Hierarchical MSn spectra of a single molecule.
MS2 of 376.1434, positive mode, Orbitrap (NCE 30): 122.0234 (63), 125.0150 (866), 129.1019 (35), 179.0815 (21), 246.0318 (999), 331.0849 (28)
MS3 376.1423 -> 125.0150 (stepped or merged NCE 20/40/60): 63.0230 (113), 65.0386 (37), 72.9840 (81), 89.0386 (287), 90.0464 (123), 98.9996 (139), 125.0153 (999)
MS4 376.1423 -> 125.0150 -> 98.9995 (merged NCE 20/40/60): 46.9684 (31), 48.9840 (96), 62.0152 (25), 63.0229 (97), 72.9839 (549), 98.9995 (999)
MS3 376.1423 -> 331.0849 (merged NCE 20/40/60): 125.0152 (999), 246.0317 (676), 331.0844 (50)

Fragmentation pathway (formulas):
C19H23ClN3O3+ -(C12H17N3O3)-> C7H6Cl+ -(C2H2)-> C5H4Cl+
C19H23ClN3O3+ -(C2H7N)-> C17H16ClN2O3+
How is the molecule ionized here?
[M+H]+
What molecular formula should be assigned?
C19H22ClN3O3
Structure, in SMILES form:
CCN(CC(=O)N(C)C)C(=O)c1ccc(=O)n(Cc2ccccc2Cl)c1
